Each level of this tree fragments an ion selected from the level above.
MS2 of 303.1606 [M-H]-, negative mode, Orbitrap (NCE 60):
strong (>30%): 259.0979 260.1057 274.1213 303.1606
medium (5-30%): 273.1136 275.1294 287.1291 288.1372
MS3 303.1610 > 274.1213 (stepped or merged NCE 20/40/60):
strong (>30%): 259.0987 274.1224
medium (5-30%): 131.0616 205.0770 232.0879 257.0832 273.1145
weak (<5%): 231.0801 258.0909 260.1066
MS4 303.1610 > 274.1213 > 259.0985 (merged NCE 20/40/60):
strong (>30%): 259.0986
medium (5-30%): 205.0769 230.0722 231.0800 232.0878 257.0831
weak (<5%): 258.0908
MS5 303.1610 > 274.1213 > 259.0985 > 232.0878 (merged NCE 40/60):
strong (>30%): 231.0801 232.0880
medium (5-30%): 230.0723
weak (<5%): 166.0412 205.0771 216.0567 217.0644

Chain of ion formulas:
C19H19N4- -(C2H5)-> C17H14N4- -(CH3)-> C16H11N4- -(CHN)-> C15H10N3-
1. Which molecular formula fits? C19H20N4
2. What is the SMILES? CCCc1nc2c(C)cc(-c3nc4ccccc4n3C)cc2[nH]1
